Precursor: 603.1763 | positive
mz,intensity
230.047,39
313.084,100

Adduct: [2M+Na]+
Formula: C11H18N2O5S
Smiles: CS(=O)(=O)N1CCCC(C(=O)NC2(C(=O)O)CC2)C1
Name: 1-(1-methanesulfonylpiperidine-3-amido)cyclopropane-1-carboxylic acid
Instrument: Bruker timsTOF Pro 2
Collision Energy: 60 eV
Ccs: 220.0
